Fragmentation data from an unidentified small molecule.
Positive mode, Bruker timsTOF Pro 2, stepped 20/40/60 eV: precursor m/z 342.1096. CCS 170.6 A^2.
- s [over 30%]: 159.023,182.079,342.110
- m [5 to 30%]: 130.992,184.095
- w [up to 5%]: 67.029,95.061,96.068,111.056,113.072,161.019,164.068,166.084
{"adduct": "[M+H]+", "formula": "C12H18F3N3O3S", "smiles": "CCn1cc(S(=O)(=O)N2CCC(C(O)C(F)(F)F)CC2)cn1", "name": "1-{1-[(1-ethyl-1H-pyrazol-4-yl)sulfonyl]piperidin-4-yl}-2,2,2-trifluoroethan-1-ol"}
